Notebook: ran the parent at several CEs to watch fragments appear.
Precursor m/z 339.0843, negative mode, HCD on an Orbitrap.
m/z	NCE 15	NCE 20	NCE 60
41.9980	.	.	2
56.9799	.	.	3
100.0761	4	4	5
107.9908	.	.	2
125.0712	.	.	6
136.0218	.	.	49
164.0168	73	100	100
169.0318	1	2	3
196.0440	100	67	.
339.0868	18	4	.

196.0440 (C9H10NO2S-) dominates at low energy and 164.0168 (C8H6NOS-) at high energy.
ADDUCT	[M-H]-
FRAGMENTS	196.0440 C9H10NO2S-; 164.0168 C8H6NOS-; 136.0218 C7H6NS-
FORMULA	C15H20N2O3S2
SMILES	COC(=O)c1c(NC(=S)NC(=O)C(C)(C)C)sc2c1CCC2
